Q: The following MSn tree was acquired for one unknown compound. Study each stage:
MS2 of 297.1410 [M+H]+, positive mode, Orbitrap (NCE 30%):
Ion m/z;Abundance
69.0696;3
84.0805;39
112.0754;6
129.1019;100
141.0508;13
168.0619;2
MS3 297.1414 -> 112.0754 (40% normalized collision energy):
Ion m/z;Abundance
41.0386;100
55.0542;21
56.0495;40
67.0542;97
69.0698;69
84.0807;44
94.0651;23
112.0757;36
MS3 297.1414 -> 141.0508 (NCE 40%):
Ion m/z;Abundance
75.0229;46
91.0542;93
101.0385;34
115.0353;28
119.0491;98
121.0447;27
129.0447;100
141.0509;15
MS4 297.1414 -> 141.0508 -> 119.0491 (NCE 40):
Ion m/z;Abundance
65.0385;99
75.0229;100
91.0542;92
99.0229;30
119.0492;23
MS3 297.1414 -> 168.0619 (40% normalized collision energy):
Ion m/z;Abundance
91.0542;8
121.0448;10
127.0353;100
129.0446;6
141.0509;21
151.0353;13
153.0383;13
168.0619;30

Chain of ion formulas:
C15H19F2N2O2+ -(C9H9F2NO)-> C6H10NO+
C15H19F2N2O2+ -(C7H12N2O2)-> C8H7F2+
C15H19F2N2O2+ -(C6H11NO2)-> C9H8F2N+
- Suggest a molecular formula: C15H18F2N2O2
- Suggested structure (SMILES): N1CCCCC(NC(=O)CCc2cccc(F)c2F)C1=O
